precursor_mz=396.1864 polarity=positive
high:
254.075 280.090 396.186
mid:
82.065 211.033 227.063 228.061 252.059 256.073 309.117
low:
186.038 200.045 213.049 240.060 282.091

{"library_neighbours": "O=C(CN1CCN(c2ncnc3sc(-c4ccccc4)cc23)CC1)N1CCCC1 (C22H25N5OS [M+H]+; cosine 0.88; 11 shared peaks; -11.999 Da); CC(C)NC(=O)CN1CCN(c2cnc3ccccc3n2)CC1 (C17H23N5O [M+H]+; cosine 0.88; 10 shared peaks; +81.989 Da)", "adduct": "[M+H]+", "formula": "C21H25N5OS", "smiles": "CC(C)NC(=O)CN1CCN(c2ncnc3sc(-c4ccccc4)cc23)CC1", "instrument": "Bruker timsTOF Pro 2", "collision_energy": "stepped 20/40/60 eV", "ccs": "205.6"}
